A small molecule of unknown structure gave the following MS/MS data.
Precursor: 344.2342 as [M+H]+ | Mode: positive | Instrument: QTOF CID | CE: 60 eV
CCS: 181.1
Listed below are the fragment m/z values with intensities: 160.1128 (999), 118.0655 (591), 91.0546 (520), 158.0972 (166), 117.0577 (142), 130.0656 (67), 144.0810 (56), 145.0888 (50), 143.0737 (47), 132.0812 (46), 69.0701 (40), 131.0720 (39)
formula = C20H29N3O2
groups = amide; aniline nitrogen; benzene ring; pyrrolidine
smiles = c1cccc(CN(C)C(=O)CNC(=O)C2CCCC2)c1N1CCCC1
